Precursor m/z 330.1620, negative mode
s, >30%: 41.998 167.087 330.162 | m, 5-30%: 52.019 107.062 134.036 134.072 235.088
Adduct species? [M-H]-
Monoisotopic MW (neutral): 331.1685
Neutral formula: C21H21N3O
Report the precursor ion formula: C21H20N3O-
Top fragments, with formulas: 235.088 C15H11N2O-, 167.087 C13H11-, 41.998 CNO-
What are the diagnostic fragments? 41.998 = cyanate
Annotated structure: Cn1nc2c(c1NC(=O)c1ccc(Cc3ccccc3)cc1)CCC2
MS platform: Orbitrap ID-X
Which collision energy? NCE 60
